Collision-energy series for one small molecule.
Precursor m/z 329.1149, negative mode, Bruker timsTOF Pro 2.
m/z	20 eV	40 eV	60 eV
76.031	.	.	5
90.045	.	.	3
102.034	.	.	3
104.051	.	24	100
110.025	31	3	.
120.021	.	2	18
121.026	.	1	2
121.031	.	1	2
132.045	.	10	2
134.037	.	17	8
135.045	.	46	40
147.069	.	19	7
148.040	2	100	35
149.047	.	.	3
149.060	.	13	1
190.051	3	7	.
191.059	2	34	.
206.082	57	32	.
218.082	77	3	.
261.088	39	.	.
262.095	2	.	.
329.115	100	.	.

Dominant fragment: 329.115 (C17H17N2O5-) at low energy, 104.051 (C7H6N-) at high energy.
{"adduct": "[M-H]-", "fragments": "261.088 C13H13N2O4-; 218.082 C12H12NO3-; 206.082 C11H12NO3-; 191.059 C10H9NO3-; 149.060 C9H9O2-; 148.040 C8H6NO2-; 147.069 C9H9NO-; 135.045 C8H7O2-", "formula": "C17H18N2O5", "name": "methyl 4-({3-[(furan-2-yl)formamido]propanamido}methyl)benzoate", "smiles": "COC(=O)c1ccc(CNC(=O)CCNC(=O)c2ccco2)cc1"}
